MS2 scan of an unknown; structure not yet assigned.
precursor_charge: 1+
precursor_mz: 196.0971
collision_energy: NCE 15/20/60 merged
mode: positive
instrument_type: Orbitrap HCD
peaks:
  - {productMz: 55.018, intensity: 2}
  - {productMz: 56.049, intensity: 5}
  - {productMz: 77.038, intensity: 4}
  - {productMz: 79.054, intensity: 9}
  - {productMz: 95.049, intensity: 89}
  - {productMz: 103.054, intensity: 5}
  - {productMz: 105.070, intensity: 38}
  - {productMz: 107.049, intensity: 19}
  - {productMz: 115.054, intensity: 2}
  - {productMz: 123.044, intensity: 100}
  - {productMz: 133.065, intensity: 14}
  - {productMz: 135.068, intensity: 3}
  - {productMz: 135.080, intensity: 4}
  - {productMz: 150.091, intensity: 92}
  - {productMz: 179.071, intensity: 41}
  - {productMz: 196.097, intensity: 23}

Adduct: [M+H]+
Formula: C10H13NO3
Class: Phenylpropanoic acids
Smiles: CC(N)(Cc1ccc(O)cc1)C(=O)O
Name: Metyrosine
